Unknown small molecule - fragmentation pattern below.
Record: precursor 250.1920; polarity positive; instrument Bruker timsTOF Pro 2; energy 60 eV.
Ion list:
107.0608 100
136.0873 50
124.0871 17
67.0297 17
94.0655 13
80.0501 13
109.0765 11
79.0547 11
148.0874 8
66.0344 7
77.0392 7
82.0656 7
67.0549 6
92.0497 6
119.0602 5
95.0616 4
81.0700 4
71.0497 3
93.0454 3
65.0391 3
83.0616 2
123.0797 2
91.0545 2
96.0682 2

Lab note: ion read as [M+H]+, so M = 250.1920 - 1.0073 = 249.1847 Da.
Within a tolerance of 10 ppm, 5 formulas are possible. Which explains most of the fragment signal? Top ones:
C14H23N3O +2.5 ppm, 100%
C12H28NO2P -4.2 ppm, 70%
C13H28ClNO -4.9 ppm, 36%
C7H20FN9 +8.6 ppm, 12%
The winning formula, C14H23N3O, shows a +2.5 ppm deviation and RDBE 5.
Given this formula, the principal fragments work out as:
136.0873 C7H10N3+, loss of C7H14O
124.0871 C6H10N3+, loss of C8H14O
109.0765 C6H9N2+, loss of C8H15NO
107.0608 C6H7N2+, loss of C8H17NO
94.0655 C6H8N+, loss of C8H16N2O
80.0501 C5H6N+, loss of C9H18N2O
79.0547 C6H7+, loss of C8H17N3O
Substructures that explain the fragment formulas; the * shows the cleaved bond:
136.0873 *CNc1nc(C)cc(C)n1
124.0871 *Nc1nc(C)cc(C)n1
109.0765 *c1nc(C)cc(C)n1
107.0608 *c1nc(C)cc(C)n1
Compound: 4,6-dimethyl-N-[3-(oxan-2-yl)propyl]pyrimidin-2-amine. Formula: C14H23N3O. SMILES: Cc1cc(C)nc(NCCCC2CCCCO2)n1.
